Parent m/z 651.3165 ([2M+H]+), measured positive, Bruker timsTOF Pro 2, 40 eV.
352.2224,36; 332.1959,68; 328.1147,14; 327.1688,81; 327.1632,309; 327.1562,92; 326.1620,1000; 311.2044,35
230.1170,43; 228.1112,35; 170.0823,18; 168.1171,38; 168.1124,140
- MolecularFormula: C17H19N5O2
- Key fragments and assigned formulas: 326.1620 C17H20N5O2+; 228.1112 C13H14N3O+; 168.1124 C8H14N3O+
- What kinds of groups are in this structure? amide; benzene ring; pyrrolidine; pyrazole
- Common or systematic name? 1-[2-(5-ethyl-1,2,4-oxadiazol-3-yl)pyrrolidin-1-yl]-2-(1H-indazol-3-yl)ethan-1-one
- Propose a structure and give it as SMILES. CCc1nc(C2CCCN2C(=O)Cc2n[nH]c3ccccc23)no1
